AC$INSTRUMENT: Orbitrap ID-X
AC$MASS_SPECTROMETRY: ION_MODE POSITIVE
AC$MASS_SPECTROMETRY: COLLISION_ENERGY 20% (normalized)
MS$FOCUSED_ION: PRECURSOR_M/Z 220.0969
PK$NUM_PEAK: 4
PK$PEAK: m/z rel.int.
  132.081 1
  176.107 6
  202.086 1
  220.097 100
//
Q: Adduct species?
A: [M+H]+
Q: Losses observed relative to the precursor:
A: CO2 (carbon dioxide) to 176.107
Q: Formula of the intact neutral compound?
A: C12H13NO3
Q: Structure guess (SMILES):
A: O=C(O)c1ccc(N2CCCCC2=O)cc1
